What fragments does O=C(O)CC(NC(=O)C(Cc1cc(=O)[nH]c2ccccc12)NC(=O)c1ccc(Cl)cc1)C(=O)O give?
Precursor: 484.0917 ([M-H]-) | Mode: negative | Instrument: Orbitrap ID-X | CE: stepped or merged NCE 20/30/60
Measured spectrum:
285.0869:59 213.0658:100 172.0755:22 170.0600:50 158.0598:24 154.0056:22 132.0293:45 115.0028:62 71.0131:27 41.9980:28
